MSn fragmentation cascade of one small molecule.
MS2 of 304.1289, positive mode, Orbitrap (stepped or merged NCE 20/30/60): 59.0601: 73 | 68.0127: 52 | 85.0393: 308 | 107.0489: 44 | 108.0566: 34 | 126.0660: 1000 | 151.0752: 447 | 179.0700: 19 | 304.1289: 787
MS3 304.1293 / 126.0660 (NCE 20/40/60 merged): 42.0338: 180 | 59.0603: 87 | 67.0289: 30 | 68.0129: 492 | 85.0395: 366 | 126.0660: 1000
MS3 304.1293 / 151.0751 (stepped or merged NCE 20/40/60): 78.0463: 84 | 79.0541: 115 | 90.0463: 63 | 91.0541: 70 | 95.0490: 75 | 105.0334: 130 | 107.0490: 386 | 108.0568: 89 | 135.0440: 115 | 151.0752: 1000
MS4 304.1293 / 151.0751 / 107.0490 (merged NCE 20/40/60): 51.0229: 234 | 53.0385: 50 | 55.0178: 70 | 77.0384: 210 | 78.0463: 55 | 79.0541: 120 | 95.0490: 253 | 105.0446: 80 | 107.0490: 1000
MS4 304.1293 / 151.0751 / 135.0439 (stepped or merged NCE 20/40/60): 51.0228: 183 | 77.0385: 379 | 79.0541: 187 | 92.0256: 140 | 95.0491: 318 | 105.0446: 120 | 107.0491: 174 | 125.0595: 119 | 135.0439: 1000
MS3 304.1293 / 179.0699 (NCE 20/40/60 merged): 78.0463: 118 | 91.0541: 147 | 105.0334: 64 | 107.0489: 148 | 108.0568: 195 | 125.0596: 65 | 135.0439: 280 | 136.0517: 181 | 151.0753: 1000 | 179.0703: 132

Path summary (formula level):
C15H18N3O4+, minus C10H10O3 gives C5H8N3O+
C15H18N3O4+, minus C6H7N3O2 gives C9H11O2+, minus C2H4O gives C7H7O+
C15H18N3O4+, minus C6H7N3O2 gives C9H11O2+, minus CH4 gives C8H7O2+
C15H18N3O4+, minus C5H7N3O gives C10H11O3+
Question: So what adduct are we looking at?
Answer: [M+H]+
Question: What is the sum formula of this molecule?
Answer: C15H17N3O4
Question: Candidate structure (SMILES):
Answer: COc1cc(NC(=O)Cc2ccc(OC)c(OC)c2)ncn1
